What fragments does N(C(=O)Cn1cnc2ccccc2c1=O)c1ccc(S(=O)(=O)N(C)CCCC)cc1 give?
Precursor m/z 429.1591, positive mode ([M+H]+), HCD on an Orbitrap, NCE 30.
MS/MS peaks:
86.0962 3
105.0697 7
156.0112 4
159.0552 35
177.0658 14
187.0502 100
280.0332 2
342.0542 2
